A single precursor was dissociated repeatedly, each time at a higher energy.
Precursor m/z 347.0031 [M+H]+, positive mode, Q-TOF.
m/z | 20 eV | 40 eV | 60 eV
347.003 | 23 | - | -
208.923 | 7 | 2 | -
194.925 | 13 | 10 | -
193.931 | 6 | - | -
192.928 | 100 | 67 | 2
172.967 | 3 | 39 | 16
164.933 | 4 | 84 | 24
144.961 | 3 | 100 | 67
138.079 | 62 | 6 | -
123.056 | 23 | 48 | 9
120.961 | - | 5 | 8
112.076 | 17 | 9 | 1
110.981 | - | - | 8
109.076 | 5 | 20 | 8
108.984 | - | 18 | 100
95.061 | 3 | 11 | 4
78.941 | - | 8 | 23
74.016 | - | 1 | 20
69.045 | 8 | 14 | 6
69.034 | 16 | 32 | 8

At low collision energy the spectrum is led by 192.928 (C6H3Cl2OS+); at high energy, 108.984 (C6H2Cl+) takes over.
Fragments	192.928 C6H3Cl2OS+, 164.933 C5H3Cl2S+, 144.961 C6H3Cl2+, 138.079 C7H10N2O+, 123.056 C6H7N2O+, 109.076 C6H9N2+, 108.984 C6H2Cl+, 95.061 C5H7N2+
Formula	C13H12Cl2N2O3S
Smiles	Clc1cccc(S(=O)(=O)Nc2c(C)noc2C2CC2)c1Cl
